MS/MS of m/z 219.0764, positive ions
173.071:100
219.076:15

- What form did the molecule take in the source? [M+H]+
- Molecule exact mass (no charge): 218.0691
- Formula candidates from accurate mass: C11H10N2O3 (-0.1 ppm), C9H12F2N2S (+0.9 ppm), C7H14F3O2P (+3.5 ppm), C6H11ClN6O (+3.8 ppm); 6 CHNOPSFCl formulas within 5 ppm
- Which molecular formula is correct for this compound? C11H10N2O3
- Which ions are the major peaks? 173.071 C10H9N2O+
- What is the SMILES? O=C(O)CC1=NN(c2ccccc2)C(=O)C1
- Instrument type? Orbitrap ID-X
- Which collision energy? 20% (normalized)
